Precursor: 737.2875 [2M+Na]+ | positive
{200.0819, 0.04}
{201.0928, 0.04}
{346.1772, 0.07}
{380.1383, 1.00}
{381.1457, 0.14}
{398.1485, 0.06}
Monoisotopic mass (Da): 357.1489
Anyone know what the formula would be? C19H20FN3O3
Deduce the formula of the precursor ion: C38H40F2N6NaO6+
Peak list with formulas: 380.1383 C19H20FN3NaO3+; 200.0819 C11H10N3O+
Enter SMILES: N1(C(=O)CC=Cc2ccc(F)cc2)CCCCC1c1[nH]ncc1C(=O)O
Instrument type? Bruker timsTOF Pro 2
Energy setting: 40 eV
Collision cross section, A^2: 259.1
